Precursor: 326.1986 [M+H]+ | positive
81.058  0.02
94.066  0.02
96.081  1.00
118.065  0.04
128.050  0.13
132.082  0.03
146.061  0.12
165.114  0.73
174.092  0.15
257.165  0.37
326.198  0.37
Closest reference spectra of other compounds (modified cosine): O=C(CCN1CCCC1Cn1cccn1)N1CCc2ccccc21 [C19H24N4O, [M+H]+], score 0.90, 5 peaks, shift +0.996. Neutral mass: 325.1903. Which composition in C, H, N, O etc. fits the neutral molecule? C18H23N5O. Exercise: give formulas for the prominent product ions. 257.165 C16H21N2O+; 174.092 C11H12NO+; 165.114 C8H13N4+; 146.061 C9H8NO+; 128.050 C9H6N+; 118.065 C8H8N+; 96.081 C6H10N+. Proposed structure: c1ncnn1CC1CCCN1CCC(=O)N1CCc2ccccc21. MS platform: Bruker timsTOF Pro 2. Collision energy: stepped 20/40/60 eV. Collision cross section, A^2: 176.9.
